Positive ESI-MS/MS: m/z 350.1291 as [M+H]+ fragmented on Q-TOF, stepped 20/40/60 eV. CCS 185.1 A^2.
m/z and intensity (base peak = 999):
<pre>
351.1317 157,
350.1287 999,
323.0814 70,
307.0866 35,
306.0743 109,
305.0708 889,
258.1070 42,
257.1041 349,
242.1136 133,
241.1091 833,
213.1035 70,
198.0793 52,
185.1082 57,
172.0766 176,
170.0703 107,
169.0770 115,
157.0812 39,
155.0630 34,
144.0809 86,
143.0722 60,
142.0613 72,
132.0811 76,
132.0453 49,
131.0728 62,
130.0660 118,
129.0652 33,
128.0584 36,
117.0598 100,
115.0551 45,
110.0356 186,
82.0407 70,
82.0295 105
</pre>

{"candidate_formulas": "C10H22F2N3O6P (+1.1 ppm), C15H19N5O3S (+2.8 ppm), C10H17F2N9OS (-7.6 ppm), C11H23Cl2F2N5O (-8.4 ppm); 79 CHNOPSFCl formulas within 10 ppm", "formula": "C15H19N5O3S", "fragments": "305.0708 C13H13N4O3S+; 241.1091 C13H13N4O+; 110.0356 C4H4N3O+", "groups": "amide; sulfonamide; benzene ring", "smiles": "O=C(c1cnnn1C)N1CCCc2cc(S(=O)(=O)N(C)C)ccc21", "name": "N,N-dimethyl-1-(1-methyl-1H-1,2,3-triazole-5-carbonyl)-1,2,3,4-tetrahydroquinoline-6-sulfonamide"}
